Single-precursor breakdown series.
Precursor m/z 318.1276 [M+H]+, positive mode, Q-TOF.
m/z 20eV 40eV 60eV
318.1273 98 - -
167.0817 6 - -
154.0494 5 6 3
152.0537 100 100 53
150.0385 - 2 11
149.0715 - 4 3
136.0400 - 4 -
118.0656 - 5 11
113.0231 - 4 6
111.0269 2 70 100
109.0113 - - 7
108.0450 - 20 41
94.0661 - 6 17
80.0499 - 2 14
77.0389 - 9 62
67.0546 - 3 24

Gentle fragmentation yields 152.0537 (C8H10NS+) as the main ion, while stronger fragmentation makes 111.0269 (C6H7S+) the main ion.
{"fragments": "152.0537 C8H10NS+; 150.0385 C8H8NS+; 111.0269 C6H7S+; 108.0450 C6H6NO+; 94.0661 C6H8N+; 80.0499 C5H6N+; 77.0389 C6H5+; 67.0546 C5H7+", "formula": "C16H19N3O2S", "smiles": "Cc1cc(O)nc(C(=O)N(C)C2CCCc3nc(C)sc32)c1"}
